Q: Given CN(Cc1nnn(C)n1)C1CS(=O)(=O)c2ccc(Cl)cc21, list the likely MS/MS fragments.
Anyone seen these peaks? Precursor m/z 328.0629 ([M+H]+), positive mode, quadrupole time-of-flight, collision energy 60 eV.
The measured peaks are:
68.979 4
73.008 4
75.024 12
85.051 67
101.039 90
102.047 100
108.002 5
109.011 20
111.000 16
112.007 10
112.011 3
119.051 3
137.016 27
149.006 4
152.003 4
154.974 5
170.968 4
172.942 4
200.978 5
CCS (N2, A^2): 169.4
